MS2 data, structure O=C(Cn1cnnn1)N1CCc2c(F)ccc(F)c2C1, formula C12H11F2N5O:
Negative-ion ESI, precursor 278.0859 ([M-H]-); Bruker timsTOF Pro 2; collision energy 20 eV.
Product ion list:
ProductMz: 168.063 230.073 148.057 176.052 223.069 139.036 202.079 113.021 188.062 146.041 172.044 196.058
I: 100 87 46 43 18 11 10 8 8 8 7 7
